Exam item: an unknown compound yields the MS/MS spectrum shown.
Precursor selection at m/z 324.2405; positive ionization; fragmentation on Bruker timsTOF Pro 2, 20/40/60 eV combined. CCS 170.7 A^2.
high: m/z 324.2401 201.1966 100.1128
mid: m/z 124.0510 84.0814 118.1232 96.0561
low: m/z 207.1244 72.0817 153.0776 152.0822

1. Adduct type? [M+H]+
2. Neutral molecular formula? C16H29N5O2
3. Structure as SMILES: CCN(CC)CCOC1CCN(C(=O)Cc2nc(C)n[nH]2)CC1
